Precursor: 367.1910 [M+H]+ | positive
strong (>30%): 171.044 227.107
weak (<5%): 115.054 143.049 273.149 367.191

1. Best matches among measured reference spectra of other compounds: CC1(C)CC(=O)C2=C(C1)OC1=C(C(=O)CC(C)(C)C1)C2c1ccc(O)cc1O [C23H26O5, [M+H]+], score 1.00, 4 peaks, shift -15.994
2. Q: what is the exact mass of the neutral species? 366.1831
3. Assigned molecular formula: C23H26O4
4. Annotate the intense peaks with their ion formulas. 227.107 C15H15O2+; 171.044 C11H7O2+; 143.049 C10H7O+
5. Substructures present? ketone; benzene ring
6. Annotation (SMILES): CC1(C)CC(=O)C(C2C3=C(CC(C)(C)CC3=O)Oc3ccccc32)C(=O)C1
7. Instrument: Orbitrap ID-X
8. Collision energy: NCE 20/30/60 merged
